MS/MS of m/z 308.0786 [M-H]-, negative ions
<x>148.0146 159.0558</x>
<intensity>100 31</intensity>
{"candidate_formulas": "C13H13F2N5S (-0.3 ppm), C15H11N5O3 (-1.0 ppm), C14H19Cl2F2N (-1.2 ppm), C9H12N9O2P (+2.3 ppm), C8H17F2NO9 (-4.1 ppm); 27 CHNOPSFCl formulas within 5 ppm", "formula": "C15H11N5O3", "precursor_ion": "C15H10N5O3-", "groups": "amide; benzene ring", "smiles": "C(=O)(Nc1cccc(-c2ncco2)c1)c1nccnc1C(N)=O", "instrument": "Orbitrap ID-X", "collision_energy": "15% (normalized)"}
